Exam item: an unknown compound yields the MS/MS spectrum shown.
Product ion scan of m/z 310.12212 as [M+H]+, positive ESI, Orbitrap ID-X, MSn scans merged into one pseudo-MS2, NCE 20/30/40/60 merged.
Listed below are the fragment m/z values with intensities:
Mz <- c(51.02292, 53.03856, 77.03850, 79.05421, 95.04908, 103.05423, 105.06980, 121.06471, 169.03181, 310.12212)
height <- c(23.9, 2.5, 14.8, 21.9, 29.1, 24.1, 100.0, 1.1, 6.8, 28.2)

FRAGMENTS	169.03181 C8H9O2S+, 105.06980 C8H9+, 103.05423 C8H7+, 79.05421 C6H7+, 77.03850 C6H5+
FORMULA	C14H19N3O3S
GROUPS	sulfonamide, benzene ring
SMILES	CCc1ccccc1S(=O)(=O)Nc1nnc(C(C)(C)C)o1
